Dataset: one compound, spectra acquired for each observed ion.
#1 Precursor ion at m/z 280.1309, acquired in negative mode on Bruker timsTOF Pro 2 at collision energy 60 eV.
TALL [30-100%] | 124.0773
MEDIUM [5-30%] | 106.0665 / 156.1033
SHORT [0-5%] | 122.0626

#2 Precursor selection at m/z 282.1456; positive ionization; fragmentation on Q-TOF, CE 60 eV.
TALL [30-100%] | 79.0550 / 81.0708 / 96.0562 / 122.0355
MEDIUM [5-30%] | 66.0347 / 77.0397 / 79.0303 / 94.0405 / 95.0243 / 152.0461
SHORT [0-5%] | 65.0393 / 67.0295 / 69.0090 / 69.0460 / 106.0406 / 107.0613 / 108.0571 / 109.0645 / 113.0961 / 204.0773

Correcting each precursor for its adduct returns 281.1382 from 280.1309 as [M-H]-, 281.1383 from 282.1456 as [M+H]+.
formula: C13H19N3O4
fragments: from the [M+H]+ precursor, 122.0355 C5H4N3O+; 96.0562 C4H6N3+; 81.0708 C6H9+; 79.0550 C6H7+; 77.0397 C6H5+
smiles: COC1(C(=O)Nc2ccn(CC(=O)O)n2)CCCCC1
